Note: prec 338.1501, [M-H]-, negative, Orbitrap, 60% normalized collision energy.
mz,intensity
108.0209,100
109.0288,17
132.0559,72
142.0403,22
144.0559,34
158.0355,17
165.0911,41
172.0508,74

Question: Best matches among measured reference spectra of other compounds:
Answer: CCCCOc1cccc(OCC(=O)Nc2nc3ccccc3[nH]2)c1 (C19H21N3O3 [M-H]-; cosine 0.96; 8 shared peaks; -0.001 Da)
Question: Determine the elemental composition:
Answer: C19H21N3O3
Question: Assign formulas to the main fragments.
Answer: 158.0355 C8H4N3O-, 144.0559 C8H6N3-, 142.0403 C8H4N3-, 132.0559 C7H6N3-
Question: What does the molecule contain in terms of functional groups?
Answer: carboxylic acid, benzene ring, pyrazole, pyrimidine
Question: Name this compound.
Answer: 7-methyl-5-[4-(3-methylbutoxy)phenyl]pyrazolo[1,5-a]pyrimidine-2-carboxylic acid
Question: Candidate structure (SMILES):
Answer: Cc1cc(-c2ccc(OCCC(C)C)cc2)nc2cc(C(=O)O)nn12
